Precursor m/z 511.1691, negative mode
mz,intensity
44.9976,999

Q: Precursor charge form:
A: [M+HCOO]-
Q: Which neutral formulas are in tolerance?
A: C21H30N4O4S2 (+0.1 ppm), C21H28ClFN6OS (-1.9 ppm), C14H27N8O8P (+4.2 ppm), C15H26F4N4O8 (+4.8 ppm); 146 CHNOPSFCl formulas within 5 ppm
Q: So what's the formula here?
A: C21H30N4O4S2
Q: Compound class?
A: Piperidines / Piperidinecarboxylic acids and derivatives
Q: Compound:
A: 1-{[4-(5-ETHYL-1,2,4-OXADIAZOL-3-YL)THIOPHEN-2-YL]SULFONYL}-N-(4-METHYLCYCLOHEXYL)PIPERIDINE-3-CARBOXAMIDE
Q: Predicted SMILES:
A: CCc1nc(-c2csc(S(=O)(=O)N3CCCC(C(=O)NC4CCC(C)CC4)C3)c2)no1
Q: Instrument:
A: Orbitrap ID-X
Q: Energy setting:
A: stepped or merged NCE 15/20/60
